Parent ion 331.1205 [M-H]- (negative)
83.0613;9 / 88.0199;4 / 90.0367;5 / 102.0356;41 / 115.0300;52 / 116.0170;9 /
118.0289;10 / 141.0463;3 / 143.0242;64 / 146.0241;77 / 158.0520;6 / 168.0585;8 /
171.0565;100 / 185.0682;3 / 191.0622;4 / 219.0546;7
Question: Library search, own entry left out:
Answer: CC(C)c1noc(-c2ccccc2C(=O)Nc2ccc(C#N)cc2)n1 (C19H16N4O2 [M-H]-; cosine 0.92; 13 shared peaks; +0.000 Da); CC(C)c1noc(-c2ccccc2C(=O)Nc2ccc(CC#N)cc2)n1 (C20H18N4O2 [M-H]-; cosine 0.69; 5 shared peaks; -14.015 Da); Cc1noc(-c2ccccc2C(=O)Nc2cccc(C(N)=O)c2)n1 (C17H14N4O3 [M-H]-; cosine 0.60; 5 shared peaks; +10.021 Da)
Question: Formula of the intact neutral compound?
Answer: C19H16N4O2
Question: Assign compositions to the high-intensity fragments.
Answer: 171.0565 C10H7N2O-, 168.0585 C10H6N3-, 143.0242 C8H3N2O-, 118.0289 C7H4NO-, 115.0300 C7H3N2-, 102.0356 C7H4N-, 90.0367 C6H4N-, 83.0613 C4H7N2-
Question: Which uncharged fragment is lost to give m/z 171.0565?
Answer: C9H8N2O
Question: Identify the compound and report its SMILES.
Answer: CC(C)c1noc(-c2ccccc2C(=O)Nc2cccc(C#N)c2)n1
Question: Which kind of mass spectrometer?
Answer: Bruker timsTOF Pro 2
Question: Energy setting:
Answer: 60 eV
Question: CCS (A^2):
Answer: 179.8
